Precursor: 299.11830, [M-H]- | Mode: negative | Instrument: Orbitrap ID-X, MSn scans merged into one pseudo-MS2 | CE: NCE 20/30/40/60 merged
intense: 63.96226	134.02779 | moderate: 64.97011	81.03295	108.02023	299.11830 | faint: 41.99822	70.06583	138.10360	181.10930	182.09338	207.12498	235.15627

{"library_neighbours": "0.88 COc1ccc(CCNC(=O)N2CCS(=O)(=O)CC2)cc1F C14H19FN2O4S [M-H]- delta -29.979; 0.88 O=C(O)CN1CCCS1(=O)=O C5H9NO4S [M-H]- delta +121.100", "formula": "C12H20N4O3S", "diagnostic_ions": "41.99822 = cyanate", "groups": "sulfone, urea, pyrazole", "smiles": "CC(C)(C)n1cc(NC(=O)N2CCS(=O)(=O)CC2)cn1"}
